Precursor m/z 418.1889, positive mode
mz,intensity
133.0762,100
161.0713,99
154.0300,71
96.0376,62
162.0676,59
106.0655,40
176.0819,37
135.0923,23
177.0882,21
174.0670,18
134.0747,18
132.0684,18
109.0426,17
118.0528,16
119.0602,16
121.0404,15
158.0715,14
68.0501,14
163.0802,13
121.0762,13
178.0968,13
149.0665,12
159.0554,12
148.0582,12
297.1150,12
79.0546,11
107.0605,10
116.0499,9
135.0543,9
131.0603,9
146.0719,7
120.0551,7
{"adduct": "[M+H]+", "neutral_mass": "417.1812", "formula": "C20H24FN5O4", "precursor_ion": "C20H25FN5O4+", "smiles": "c1ccc([N+](=O)[O-])c(CN2CCCC(c3n[nH]cc3C(=O)N3CCOCC3)C2)c1F", "instrument": "Bruker timsTOF Pro 2", "collision_energy": "60 eV", "ccs": "194.2"}
